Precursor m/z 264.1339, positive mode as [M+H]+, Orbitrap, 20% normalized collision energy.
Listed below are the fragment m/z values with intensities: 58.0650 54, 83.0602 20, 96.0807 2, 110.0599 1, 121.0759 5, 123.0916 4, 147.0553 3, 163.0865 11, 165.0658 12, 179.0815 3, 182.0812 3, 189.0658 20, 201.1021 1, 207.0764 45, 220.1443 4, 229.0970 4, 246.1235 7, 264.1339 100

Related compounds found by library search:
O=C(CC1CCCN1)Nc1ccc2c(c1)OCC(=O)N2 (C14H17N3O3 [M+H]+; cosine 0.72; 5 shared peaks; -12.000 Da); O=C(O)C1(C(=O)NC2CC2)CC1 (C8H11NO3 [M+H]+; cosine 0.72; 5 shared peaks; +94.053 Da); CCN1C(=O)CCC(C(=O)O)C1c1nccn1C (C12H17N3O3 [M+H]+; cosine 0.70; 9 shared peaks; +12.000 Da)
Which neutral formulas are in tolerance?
C11H19F2N3S (-0.6 ppm), C13H17N3O3 (-1.4 ppm), C8H18ClN7O (+1.9 ppm), C7H18N7O2P (+2.5 ppm); 5 CHNOPSFCl formulas within 5 ppm
What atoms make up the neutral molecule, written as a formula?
C13H17N3O3
Give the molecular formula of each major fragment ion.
207.0764 C10H11N2O3+; 83.0602 C4H7N2+; 58.0650 C3H8N+
Calc. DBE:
7
Assigned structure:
Cn1nccc1C1C(C(=O)O)CCC(=O)N1C1CC1
